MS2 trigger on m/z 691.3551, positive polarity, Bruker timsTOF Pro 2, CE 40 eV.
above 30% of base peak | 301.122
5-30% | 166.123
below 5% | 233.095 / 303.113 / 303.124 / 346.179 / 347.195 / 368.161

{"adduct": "[2M+H]+", "neutral_mass": "345.1722", "formula": "C15H27N3O4S", "smiles": "CN(C)S(=O)(=O)CCC(=O)N1CCN(C(=O)C2CC2)CC1(C)C"}
